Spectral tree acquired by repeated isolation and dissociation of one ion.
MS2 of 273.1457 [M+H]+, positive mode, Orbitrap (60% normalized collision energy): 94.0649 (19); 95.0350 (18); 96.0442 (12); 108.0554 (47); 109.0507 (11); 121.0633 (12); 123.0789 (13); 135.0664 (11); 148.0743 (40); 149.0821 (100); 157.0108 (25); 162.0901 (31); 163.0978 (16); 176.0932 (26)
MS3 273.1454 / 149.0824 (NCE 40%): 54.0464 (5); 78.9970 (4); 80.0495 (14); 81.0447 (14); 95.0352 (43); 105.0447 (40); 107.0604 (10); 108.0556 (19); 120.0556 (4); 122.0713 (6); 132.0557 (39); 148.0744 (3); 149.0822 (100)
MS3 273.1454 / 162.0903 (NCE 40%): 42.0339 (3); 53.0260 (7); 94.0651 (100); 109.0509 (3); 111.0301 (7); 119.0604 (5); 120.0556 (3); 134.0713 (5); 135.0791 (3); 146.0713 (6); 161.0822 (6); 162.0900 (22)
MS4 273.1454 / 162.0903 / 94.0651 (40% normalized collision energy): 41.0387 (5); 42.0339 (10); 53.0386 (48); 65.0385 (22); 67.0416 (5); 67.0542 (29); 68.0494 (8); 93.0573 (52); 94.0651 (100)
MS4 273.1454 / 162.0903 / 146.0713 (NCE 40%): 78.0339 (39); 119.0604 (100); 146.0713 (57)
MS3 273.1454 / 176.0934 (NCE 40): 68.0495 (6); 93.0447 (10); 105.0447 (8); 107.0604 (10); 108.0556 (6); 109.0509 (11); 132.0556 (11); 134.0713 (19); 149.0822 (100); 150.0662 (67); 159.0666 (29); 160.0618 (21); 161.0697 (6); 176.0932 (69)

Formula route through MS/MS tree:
C13H17N6O+, minus C6H8N2O gives C7H9N4+
C13H17N6O+, minus C5H7NO gives C8H10N5+
1. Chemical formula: C13H16N6O
2. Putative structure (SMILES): Cc1cc(CN(C)c2c(C)c(C)nc3ncnn23)no1
